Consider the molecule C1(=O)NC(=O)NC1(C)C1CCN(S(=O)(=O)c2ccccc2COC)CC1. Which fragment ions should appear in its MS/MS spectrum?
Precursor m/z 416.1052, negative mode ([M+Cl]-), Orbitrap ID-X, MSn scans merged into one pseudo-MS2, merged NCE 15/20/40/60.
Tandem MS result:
ProductMz | Height | ion
---: | ---: | ---:
41.9982 | 16 | CNO-
44.9977 | 10 | 
111.0196 | 9 | C4H3N2O2-
112.0277 | 28 | 
185.0274 | 10 | C8H9O3S-
200.0385 | 14 | C8H10NO3S-
309.1276 | 6 | C15H21N2O3S-
380.1285 | 100 | C17H22N3O5S-
